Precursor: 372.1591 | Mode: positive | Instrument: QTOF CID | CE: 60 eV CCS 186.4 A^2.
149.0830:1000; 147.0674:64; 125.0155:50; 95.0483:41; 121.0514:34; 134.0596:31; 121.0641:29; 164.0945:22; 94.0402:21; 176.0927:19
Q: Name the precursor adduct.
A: [M+H]+
Q: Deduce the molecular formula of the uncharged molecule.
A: C19H22ClN5O
Q: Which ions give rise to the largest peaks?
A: 149.0830 C7H9N4+; 147.0674 C7H7N4+; 125.0155 C7H6Cl+; 121.0514 C5H5N4+; 95.0483 C6H7O+
Q: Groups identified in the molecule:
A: benzene ring; aryl chloride
Q: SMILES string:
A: CCc1nnc2ccc(NCC3(c4cccc(Cl)c4)CCOCC3)nn12
